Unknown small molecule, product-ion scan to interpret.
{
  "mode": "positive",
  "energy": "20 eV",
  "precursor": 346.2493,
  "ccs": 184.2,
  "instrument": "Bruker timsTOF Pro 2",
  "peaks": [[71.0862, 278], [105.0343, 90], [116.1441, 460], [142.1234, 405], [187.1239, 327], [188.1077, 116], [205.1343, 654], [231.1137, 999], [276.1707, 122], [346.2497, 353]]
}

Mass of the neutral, [M+H]+ basis: 346.2493 - 1.0073 = 345.2420 Da
Exam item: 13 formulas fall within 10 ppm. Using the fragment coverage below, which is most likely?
C20H31N3O2 +1.1 ppm, 100%
C10H29F2N9O2 +2.3 ppm, 63%
C15H32ClN7 +3.6 ppm, 79%
C13H28FN9O +5.6 ppm, 66%
m/z 142.1234 is explained by C20H31N3O2 as C8H16NO+; no subformula of C15H32ClN7 matches it.
Top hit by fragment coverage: C20H31N3O2 [+1.1 ppm, RDBE 7]
Key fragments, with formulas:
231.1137 C13H15N2O2+, loss of C7H17N
205.1343 C12H17N2O+, loss of C8H15NO
187.1239 C12H15N2+, loss of C8H17NO2
142.1234 C8H16NO+, loss of C12H16N2O
116.1441 C7H18N+, loss of C13H14N2O2
These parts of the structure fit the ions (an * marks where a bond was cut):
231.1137 *C(=O)NC1CCN(C(=O)c2ccccc2)CC1
205.1343 *NC1CCN(C(=O)c2ccccc2)CC1
142.1234 *C(=O)N(CC)C(C)C(C)C
116.1441 *N(CC)C(C)C(C)C
Pretty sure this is c1cccc(C(=O)N2CCC(NC(=O)N(CC)C(C)C(C)C)CC2)c1 - formula checks out as C20H31N3O2.
